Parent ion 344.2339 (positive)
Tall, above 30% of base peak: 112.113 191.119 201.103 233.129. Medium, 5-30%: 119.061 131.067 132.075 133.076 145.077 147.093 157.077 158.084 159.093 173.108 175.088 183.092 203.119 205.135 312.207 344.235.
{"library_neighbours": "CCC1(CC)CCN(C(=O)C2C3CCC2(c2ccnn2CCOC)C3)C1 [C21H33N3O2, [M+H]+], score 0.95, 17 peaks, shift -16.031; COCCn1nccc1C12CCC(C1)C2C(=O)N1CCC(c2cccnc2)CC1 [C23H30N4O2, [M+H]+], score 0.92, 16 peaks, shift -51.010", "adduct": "[M+H]+", "formula": "C20H29N3O2", "fragments": "233.129 C13H17N2O2+, 201.103 C12H13N2O+, 191.119 C11H15N2O+, 159.093 C10H11N2+, 112.113 C7H14N+", "smiles": "C1CC12CCN(C(=O)C1C3CCC1(c1ccnn1CCOC)C3)CC2", "instrument": "Bruker timsTOF Pro 2", "collision_energy": "40 eV", "ccs": "186.4"}
